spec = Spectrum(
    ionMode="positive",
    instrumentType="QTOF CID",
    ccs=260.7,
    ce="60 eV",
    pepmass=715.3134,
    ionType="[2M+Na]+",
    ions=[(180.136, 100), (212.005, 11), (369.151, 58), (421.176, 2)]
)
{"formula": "C15H21F3N4O2", "smiles": "CC(O)CN(C(=O)Nc1ccc(C(F)(F)F)nn1)C1CCCCC1"}
